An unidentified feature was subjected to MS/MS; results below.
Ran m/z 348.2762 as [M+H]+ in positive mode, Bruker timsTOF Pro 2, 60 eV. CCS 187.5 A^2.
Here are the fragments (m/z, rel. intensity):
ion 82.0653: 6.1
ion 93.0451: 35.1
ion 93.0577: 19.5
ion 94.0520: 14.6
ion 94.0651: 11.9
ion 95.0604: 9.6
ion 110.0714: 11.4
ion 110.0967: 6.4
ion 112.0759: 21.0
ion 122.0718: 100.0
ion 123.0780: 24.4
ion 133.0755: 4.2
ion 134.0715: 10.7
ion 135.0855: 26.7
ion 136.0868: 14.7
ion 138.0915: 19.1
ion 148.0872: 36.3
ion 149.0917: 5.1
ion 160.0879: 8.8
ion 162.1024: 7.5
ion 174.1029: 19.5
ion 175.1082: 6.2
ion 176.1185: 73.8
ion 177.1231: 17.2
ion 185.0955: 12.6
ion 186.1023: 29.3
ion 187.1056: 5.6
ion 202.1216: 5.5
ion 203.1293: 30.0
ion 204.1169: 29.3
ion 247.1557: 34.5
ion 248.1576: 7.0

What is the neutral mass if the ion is [M+H]+? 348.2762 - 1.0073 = 347.2689 Da.
8 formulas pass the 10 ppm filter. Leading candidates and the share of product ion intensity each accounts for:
C19H33N5O +1.2 ppm, 75%
C16H34FN5O2 -2.1 ppm, 20%
C17H38N3O2P -3.6 ppm, 24%
C16H37N5OS -8.5 ppm, 15%
C19H38FNOS +9.0 ppm, 19%
Formula C19H33N5O matches the most product ion signal (+1.2 ppm, 6 rings plus double bonds).
Fragments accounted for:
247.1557 C13H19N4O+, loss of C6H15N
176.1185 C10H14N3+, loss of C9H20N2O
148.0872 C8H10N3+, loss of C11H24N2O
122.0718 C6H8N3+, loss of C13H26N2O
93.0451 C5H5N2+, loss of C14H29N3O
Give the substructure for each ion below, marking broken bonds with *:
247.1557 *CCNC(=O)C1CCN(c2ccnc(C)n2)CC1
176.1185 *C1CCN(c2ccnc(C)n2)CC1
93.0451 *c1ccnc(C)n1
Verdict: N-{2-[bis(propan-2-yl)amino]ethyl}-1-(2-methylpyrimidin-4-yl)piperidine-4-carboxamide, formula C19H33N5O, SMILES Cc1nccc(N2CCC(C(=O)NCCN(C(C)C)C(C)C)CC2)n1.
